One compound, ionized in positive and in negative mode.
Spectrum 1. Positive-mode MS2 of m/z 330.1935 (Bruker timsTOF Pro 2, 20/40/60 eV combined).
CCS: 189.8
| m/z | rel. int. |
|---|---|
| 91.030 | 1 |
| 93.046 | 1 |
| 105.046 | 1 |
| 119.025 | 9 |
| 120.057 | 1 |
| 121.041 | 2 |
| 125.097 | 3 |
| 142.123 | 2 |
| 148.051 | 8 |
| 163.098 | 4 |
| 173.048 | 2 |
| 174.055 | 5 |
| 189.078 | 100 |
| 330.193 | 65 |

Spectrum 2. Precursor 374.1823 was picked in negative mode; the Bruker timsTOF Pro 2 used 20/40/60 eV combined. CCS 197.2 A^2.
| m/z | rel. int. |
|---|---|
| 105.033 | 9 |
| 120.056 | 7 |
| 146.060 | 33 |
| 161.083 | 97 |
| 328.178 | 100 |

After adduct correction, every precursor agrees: 329.1862 from 330.1935 as [M+H]+, 329.1841 from 374.1823 as [M+HCOO]-.
Formula: C17H23N5O2. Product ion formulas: from the [M+H]+ precursor, 189.078 C9H9N4O+; 163.098 C8H11N4+. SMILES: Cc1nn(C)c2ncc(NC(=O)NC3C4CCOC4C3(C)C)cc12.
